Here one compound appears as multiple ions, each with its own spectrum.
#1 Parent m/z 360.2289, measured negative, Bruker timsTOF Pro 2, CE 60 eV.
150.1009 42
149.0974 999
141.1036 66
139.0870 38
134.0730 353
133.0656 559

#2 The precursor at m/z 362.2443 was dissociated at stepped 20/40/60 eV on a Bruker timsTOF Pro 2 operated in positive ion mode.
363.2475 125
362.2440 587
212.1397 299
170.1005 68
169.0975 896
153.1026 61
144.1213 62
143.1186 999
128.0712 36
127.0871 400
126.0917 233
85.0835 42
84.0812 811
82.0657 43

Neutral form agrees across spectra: 361.2362 from 360.2289 as [M-H]-; 361.2370 from 362.2443 as [M+H]+.
FORMULA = C20H31N3O3
FRAGMENTS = from the [M+H]+ precursor, 212.1397 C10H18N3O2+, 169.0975 C8H13N2O2+, 143.1186 C7H15N2O+, 127.0871 C6H11N2O+, 84.0812 C5H10N+
SMILES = CC(=O)NC1CCCN(C(=O)NCCOc2cccc(C(C)(C)C)c2)C1
